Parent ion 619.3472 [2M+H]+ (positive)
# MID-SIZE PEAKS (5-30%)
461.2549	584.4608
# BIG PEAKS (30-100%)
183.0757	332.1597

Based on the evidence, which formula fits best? C15H23N3O4. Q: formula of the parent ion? C30H47N6O8+. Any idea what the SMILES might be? C1C(C(=O)N2CCOCC2c2noc(COC)n2)CC1(C)C. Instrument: Bruker timsTOF Pro 2. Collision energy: 40 eV. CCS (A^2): 238.5.
